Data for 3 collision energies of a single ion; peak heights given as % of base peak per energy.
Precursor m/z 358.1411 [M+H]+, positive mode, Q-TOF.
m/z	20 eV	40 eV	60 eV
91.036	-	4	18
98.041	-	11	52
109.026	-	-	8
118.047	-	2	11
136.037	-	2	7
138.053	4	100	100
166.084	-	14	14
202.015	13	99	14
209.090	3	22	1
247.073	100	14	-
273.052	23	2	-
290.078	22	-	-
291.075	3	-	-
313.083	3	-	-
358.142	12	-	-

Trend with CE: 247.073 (C7H14F3N2O2S+) dominant early, 138.053 (C5H7F3N+) dominant late.
Fragments	290.078 C8H15F3N3O3S+; 273.052 C8H12F3N2O3S+; 247.073 C7H14F3N2O2S+; 209.090 C8H12F3N2O+; 202.015 C5H7F3NO2S+; 138.053 C5H7F3N+; 118.047 C5H6F2N+; 91.036 C4H5F2+
Formula	C13H22F3N3O3S
Name	(3S,4S)-3-(dimethylsulfamoyl)-N-(pent-2-en-1-yl)-4-(trifluoromethyl)pyrrolidine-1-carboxamide
Smiles	CCC=CCNC(=O)N1CC(C(F)(F)F)C(S(=O)(=O)N(C)C)C1
